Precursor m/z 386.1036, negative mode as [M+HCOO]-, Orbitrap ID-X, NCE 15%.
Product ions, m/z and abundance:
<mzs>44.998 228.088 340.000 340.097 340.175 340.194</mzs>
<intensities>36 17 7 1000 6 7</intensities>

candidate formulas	C11H20FN3O6S (-0.8 ppm), C11H17F6NO4 (-2.3 ppm), C17H16ClN5O (+3.1 ppm), C13H21ClFNO6 (+3.7 ppm), C12H21FNO7P (+4.2 ppm); 38 CHNOPSFCl formulas within 5 ppm
formula	C17H16ClN5O
precursor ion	C18H17ClN5O3-
fragments	340.097 C17H15ClN5O-
neutral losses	CH2O2 (formic acid from the adduct) to 340.097
smiles	O=C(NCCNc1cc(-n2cccc2)ncn1)c1ccccc1Cl
